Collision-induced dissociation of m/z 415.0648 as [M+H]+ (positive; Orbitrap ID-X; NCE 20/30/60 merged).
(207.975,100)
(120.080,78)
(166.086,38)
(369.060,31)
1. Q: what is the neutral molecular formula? C20H19BrN2O3
2. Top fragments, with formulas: 369.060 C19H18BrN2O+; 207.975 C9H7BrN+; 166.086 C9H12NO2+; 120.080 C8H10N+
3. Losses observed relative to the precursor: CH2O2 (formic acid (or H2O + CO)) to 369.060
4. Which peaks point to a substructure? 120.080 = phenylalanine immonium
5. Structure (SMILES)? O=C(CCn1ccc2cc(Br)ccc21)NC(Cc1ccccc1)C(=O)O
